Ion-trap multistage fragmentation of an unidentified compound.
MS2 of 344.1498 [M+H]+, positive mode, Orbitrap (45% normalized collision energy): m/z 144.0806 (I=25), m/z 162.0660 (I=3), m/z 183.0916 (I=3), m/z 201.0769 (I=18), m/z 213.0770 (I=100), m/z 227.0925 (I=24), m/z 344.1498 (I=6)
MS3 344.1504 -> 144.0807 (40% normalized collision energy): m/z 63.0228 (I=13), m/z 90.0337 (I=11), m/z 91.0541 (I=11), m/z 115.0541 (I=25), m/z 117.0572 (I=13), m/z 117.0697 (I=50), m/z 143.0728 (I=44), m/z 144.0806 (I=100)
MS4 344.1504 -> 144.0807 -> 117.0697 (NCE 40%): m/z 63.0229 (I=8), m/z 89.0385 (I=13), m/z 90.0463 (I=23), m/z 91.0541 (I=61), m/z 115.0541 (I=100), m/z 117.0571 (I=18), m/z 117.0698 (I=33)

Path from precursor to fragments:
C20H18N5O+ -(C10H8N4O)-> C10H10N+ -(CHN)-> C9H9+
MolecularFormula: C20H17N5O
Suggested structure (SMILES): c1coc(-c2ccnc3nc(CCCc4c[nH]c5ccccc45)nn23)c1
